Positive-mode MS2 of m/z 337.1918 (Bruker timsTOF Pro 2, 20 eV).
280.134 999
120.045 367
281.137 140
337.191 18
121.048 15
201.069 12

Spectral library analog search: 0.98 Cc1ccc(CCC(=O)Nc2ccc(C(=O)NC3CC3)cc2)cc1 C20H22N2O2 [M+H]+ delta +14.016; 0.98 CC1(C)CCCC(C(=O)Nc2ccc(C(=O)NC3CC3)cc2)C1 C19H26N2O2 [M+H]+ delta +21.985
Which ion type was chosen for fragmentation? [M+H]+
Candidate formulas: C13H26ClFN6O (+1.4 ppm), C21H24N2O2 (+2.2 ppm), C20H29ClO2 (-3.2 ppm); 32 CHNOPSFCl formulas within 10 ppm
What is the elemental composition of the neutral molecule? C21H24N2O2
Output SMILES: C1CC1NC(=O)c1ccc(NC(=O)CCc2ccc(C)cc2C)cc1
